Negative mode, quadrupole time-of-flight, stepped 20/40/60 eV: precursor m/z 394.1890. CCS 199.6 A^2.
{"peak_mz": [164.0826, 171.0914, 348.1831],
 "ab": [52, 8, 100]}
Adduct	[M+HCOO]-
Formula	C20H23N5O
Fragments	348.1831 C20H22N5O-; 171.0914 C11H11N2-; 164.0826 C8H10N3O-
Smiles	c1cccc2nc(C)c(C)c(N3CC(C(N)=O)C(c4cnn(C)c4)C3)c12
